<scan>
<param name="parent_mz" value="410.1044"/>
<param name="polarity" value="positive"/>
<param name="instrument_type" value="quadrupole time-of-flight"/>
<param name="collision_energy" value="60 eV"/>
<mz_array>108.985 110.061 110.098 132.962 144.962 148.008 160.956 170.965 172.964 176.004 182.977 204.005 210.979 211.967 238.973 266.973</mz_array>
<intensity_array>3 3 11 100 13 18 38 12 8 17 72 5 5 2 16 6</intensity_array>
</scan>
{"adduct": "[M+H]+", "neutral_mass": "409.0960", "fragments": "160.956 C6H3Cl2O+, 144.962 C6H3Cl2+, 132.962 C5H3Cl2+", "formula": "C19H21Cl2N3O3", "smiles": "n1nc(Oc2cccc(Cl)c2Cl)ccc1C(=O)N1CCC(CO)(C(C)C)C1", "name": "{1-[6-(2,3-dichlorophenoxy)pyridazine-3-carbonyl]-3-(propan-2-yl)pyrrolidin-3-yl}methanol"}
